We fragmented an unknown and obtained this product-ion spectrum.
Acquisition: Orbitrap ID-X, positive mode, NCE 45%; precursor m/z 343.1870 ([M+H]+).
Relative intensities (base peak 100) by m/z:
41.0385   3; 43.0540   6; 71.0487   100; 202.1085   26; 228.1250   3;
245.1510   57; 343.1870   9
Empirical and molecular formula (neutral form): C17H22N6O2. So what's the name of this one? 4-(4-methyl-1H-pyrazol-1-yl)-6-[4-(oxolane-2-carbonyl)piperazin-1-yl]pyrimidine. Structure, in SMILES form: Cc1cnn(-c2cc(N3CCN(C(=O)C4CCCO4)CC3)ncn2)c1.
